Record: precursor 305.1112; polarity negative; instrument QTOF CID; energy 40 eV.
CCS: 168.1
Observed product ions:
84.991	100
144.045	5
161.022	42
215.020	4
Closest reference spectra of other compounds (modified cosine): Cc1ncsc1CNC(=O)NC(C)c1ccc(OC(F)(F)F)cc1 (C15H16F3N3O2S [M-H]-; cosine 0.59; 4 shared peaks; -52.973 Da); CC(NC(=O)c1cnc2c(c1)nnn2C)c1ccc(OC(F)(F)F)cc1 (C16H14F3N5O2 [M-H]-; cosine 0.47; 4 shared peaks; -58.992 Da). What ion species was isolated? [M-H]-. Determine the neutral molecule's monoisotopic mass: 306.1191. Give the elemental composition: C13H17F3N2O3. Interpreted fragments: 161.022 C7H4F3O-, 144.045 C9H6NO-, 84.991 CF3O-. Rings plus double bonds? 5. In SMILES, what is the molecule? CC(NC(=O)N(C)CCO)c1ccc(OC(F)(F)F)cc1. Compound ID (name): 3-(2-hydroxyethyl)-3-methyl-1-[(1S)-1-[4-(trifluoromethoxy)phenyl]ethyl]urea.
